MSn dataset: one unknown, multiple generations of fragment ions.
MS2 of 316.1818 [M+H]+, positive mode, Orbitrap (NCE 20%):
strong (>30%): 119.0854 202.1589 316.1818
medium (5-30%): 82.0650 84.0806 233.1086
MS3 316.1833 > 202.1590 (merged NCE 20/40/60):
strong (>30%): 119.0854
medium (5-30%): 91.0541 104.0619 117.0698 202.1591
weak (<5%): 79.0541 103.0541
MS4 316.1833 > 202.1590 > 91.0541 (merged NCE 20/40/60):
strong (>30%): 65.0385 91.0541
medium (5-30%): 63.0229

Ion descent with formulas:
C18H23FN3O+ -(C4H3FN2O)-> C14H20N+ -(C7H13N)-> C7H7+
1. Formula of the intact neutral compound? C18H22FN3O
2. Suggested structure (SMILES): Fc1cnc(OC2CCN(Cc3cc(C)ccc3C)CC2)nc1
